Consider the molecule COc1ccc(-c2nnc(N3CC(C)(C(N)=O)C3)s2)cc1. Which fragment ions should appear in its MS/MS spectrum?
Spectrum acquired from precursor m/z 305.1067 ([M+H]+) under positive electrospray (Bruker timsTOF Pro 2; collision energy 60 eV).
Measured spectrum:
Ion m/z   Height %
71.991    3
76.031    3
77.039    6
78.047    2
86.060    3
90.035    14
92.026    3
103.042   40
108.003   7
109.011   6
118.029   8
119.037   5
132.045   3
133.053   100
135.998   7
151.022   16
177.036   5
Ion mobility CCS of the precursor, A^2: 173.2
